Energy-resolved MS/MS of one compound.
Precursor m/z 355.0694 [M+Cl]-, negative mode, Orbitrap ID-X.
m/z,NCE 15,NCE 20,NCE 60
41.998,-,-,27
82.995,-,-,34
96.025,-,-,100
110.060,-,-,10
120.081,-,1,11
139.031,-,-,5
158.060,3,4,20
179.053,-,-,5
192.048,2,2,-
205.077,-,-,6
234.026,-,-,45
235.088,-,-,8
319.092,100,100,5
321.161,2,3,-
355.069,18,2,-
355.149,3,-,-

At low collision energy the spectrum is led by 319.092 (C16H16FN2O2S-); at high energy, 96.025 (C5H3FN-) takes over.
{"formula": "C16H17FN2O2S", "smiles": "C1(C(NC(=O)c2cncc(F)c2)c2cccs2)CCOCC1"}
